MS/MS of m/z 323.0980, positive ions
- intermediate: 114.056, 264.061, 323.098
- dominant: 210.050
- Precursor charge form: [M+H]+
- Which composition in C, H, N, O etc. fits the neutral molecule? C14H15FN4O2S
- SMILES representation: CC(=O)NCCC(=O)Nc1nnc(Cc2ccccc2F)s1
- Instrument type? Bruker timsTOF Pro 2
- CE: 20 eV
- Collision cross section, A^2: 173.3
